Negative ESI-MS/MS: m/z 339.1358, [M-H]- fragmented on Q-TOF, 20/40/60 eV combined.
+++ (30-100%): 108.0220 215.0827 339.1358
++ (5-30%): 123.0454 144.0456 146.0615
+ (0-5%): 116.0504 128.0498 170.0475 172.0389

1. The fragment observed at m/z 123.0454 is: C7H7O2-
2. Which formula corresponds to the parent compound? C19H20N2O4
3. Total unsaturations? 11
4. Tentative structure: COc1ccc(OCCNC(=O)C2CC(=O)Nc3ccccc32)cc1
5. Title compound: N-[2-(4-methoxyphenoxy)ethyl]-2-oxo-1,2,3,4-tetrahydroquinoline-4-carboxamide
